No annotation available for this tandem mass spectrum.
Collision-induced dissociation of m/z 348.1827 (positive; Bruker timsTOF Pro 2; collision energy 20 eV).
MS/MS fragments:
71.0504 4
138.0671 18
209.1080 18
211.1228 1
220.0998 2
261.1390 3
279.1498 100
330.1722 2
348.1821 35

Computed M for [M+H]+: 348.1827 - 1.0073 = 347.1754
With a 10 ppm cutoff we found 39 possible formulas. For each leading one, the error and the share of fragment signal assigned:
C17H22FN5O2 -0.9 ppm, 100%
C20H21N5O +2.3 ppm, 100%
C16H26FNO6 +2.9 ppm, 100%
Result: C20H21N5O (+2.3 ppm, RDBE 13). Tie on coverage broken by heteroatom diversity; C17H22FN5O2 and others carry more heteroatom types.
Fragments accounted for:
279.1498 C18H19N2O+, loss of C2H3N3
261.1390 C18H17N2+, loss of C2H5N3O
209.1080 C14H13N2+, loss of C6H9N3O
138.0671 C6H8N3O+, loss of C14H14N2
71.0504 C4H7O+, loss of C16H15N5
Pieces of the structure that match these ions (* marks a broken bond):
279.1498 *CCCC(=O)Nc1ccccc1N1CCc2ccccc21
209.1080 *Nc1ccccc1N1CCc2ccccc21
138.0671 *C(=O)CCCn1cncn1
71.0504 *CCCC(*)=O
This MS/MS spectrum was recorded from O=C(CCCn1cncn1)Nc1ccccc1N1CCc2ccccc21, which has the formula C20H21N5O.
